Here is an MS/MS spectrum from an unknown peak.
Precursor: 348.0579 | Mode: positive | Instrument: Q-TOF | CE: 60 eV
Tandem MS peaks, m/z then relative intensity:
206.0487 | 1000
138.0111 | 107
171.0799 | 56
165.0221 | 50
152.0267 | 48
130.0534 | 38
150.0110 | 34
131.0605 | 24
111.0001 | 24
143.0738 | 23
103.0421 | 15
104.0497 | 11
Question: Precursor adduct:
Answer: [M+H]+
Question: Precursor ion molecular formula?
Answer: C16H15ClN3O2S+
Question: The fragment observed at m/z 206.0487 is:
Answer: C10H9ClN3+
Question: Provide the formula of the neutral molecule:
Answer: C16H14ClN3O2S
Question: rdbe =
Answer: 11
Question: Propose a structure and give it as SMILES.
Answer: c1cc(-c2nnc(CS(=O)(=O)c3ccccc3)n2C)ccc1Cl
